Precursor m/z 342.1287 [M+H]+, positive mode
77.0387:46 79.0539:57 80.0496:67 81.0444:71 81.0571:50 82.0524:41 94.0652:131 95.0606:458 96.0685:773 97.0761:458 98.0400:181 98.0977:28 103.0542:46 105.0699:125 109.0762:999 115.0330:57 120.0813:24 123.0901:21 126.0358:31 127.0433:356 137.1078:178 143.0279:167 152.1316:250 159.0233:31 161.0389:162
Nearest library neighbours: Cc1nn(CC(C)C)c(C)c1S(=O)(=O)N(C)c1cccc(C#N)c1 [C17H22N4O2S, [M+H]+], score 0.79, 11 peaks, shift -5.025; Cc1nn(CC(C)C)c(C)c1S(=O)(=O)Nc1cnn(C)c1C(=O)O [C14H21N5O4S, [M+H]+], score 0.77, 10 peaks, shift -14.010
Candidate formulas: C13H14F3N7O (+0.7 ppm), C15H20FN3O3S (+1.4 ppm), C10H23N5O4S2 (+6.7 ppm), C13H24ClNO7 (-7.9 ppm), C13H19F4N3OS (+8.6 ppm); 65 CHNOPSFCl formulas within 10 ppm
Formula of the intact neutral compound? C15H20FN3O3S
Which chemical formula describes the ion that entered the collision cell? C15H21FN3O3S+
Elucidated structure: Cc1nn(CC(C)C)c(C)c1S(=O)(=O)Nc1c(O)cccc1F
Instrument: Bruker timsTOF Pro 2
Which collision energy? 60 eV
Collision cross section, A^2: 171.7
